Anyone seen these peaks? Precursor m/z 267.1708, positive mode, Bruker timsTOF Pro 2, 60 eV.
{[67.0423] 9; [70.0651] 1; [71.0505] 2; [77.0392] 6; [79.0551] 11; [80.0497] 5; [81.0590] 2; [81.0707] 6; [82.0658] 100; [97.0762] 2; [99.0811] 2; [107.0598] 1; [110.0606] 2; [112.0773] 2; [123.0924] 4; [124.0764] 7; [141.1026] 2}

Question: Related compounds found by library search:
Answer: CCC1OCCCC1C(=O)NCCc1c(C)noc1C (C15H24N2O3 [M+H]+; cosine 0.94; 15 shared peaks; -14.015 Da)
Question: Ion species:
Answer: [M+H]+
Question: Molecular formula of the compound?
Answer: C14H22N2O3
Question: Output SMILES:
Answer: Cc1noc(C)c1CCNC(=O)C1CCCOC1C
Question: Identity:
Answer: N-[2-(3,5-dimethyl-1,2-oxazol-4-yl)ethyl]-2-methyloxane-3-carboxamide
